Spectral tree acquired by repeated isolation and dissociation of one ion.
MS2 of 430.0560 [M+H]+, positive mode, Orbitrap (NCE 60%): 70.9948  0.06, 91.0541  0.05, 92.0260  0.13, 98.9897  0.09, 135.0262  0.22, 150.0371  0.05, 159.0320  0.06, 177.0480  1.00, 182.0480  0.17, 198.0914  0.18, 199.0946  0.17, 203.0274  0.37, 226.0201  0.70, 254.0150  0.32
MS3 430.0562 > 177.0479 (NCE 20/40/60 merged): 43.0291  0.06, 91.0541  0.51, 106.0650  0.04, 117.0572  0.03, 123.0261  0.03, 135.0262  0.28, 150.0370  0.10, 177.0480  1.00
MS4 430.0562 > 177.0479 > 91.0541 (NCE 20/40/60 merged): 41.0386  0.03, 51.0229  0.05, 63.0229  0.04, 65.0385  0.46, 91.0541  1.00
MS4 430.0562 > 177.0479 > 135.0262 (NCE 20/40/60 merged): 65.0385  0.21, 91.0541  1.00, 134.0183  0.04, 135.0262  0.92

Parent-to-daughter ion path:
C19H17ClN5OS2+ -(C10H8ClN3OS)-> C9H9N2S+ -(CH2N2)-> C8H7S+
Formula: C19H16ClN5OS2
Smiles: C(=O)(Cc1csc(-n2nc(C)c(Cl)c2C)n1)Nc1nc(-c2ccccc2)cs1
